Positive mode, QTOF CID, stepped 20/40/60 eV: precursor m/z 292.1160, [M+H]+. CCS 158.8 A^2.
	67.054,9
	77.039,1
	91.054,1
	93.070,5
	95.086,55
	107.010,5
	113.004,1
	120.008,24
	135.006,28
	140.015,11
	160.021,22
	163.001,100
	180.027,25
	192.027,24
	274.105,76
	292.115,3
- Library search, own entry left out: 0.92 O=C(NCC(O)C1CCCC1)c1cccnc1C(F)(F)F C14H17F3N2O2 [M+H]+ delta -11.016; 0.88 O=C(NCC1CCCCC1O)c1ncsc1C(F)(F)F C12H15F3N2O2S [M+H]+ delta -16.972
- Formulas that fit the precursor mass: C13H16F3NO3 (+1.7 ppm), C7H19ClFN5O4 (-7.7 ppm), C19H14FNO (+9.6 ppm); 31 CHNOPSFCl formulas within 10 ppm
- Composition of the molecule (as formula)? C13H16F3NO3
- Main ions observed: 274.105 C13H15F3NO2+; 163.001 C6H2F3O2+; 95.086 C7H11+
- Give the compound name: N-{[(1R,2S)-2-hydroxycyclohexyl]methyl}-2-(trifluoromethyl)furan-3-carboxamide
- Give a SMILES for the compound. FC(F)(F)c1occc1C(=O)NCC1CCCCC1O
